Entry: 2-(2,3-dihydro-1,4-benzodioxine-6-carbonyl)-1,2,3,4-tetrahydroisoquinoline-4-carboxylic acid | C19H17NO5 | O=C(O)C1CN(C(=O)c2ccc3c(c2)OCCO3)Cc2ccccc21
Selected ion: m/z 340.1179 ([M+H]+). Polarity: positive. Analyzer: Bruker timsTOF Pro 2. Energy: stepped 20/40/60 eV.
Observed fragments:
{79.054, 2} <C6H7+>|{107.013, 18} <C6H3O2+>|
{132.081, 2} <C9H10N+>|{135.045, 16} <C8H7O2+>|
{163.040, 100} <C9H7O3+>|{340.118, 6} <C19H18NO5+>
CCS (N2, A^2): 176.8
